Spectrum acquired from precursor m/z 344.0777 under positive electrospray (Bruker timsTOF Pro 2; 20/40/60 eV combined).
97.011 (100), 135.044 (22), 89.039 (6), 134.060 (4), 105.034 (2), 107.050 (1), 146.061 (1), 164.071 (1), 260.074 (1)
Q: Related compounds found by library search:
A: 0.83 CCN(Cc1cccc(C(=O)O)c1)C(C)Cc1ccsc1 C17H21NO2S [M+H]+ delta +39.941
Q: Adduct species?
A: [M+H]+
Q: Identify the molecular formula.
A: C18H17NO2S2
Q: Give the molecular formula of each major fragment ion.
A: 135.044 C8H7O2+, 134.060 C8H8NO+, 97.011 C5H5S+, 89.039 C7H5+
Q: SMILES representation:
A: O=C(c1cccc(CO)c1)N(Cc1cccs1)Cc1cccs1
